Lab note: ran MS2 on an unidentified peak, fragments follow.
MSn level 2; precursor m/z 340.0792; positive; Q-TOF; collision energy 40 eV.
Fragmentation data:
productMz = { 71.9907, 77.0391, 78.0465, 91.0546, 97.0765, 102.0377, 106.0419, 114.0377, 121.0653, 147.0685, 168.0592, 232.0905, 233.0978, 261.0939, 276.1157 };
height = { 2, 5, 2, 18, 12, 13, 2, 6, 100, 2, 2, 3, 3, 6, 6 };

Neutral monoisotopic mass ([M+H]+): 340.0792 - 1.0073 = 339.0719 Da
Formula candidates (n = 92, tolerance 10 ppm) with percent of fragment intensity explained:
C14H15ClFN5S -0.4 ppm, 93%
C11H18FN3O4S2 -1.0 ppm, 93%
C14H17N3O3S2 +2.3 ppm, 95%
C14H17N3O3S2 was retained as the molecular formula: +2.3 ppm, RDBE 8, best fragment agreement.
Working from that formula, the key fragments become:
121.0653 C8H9O+, loss of C6H9N3O2S2
91.0546 C7H7+, loss of C7H11N3O3S2; benzyl/tropylium
77.0391 C6H5+, loss of C8H13N3O3S2; phenyl
Pieces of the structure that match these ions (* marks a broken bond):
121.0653 *Cc1cccc(OC)c1
91.0546 *Cc1cccc(*)c1
77.0391 *c1cccc(*)c1
On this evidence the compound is 2-[(3-methoxyphenyl)methanesulfonyl]-5-(pyrrolidin-1-yl)-1,3,4-thiadiazole (C14H17N3O3S2), SMILES COc1cccc(CS(=O)(=O)c2nnc(N3CCCC3)s2)c1.
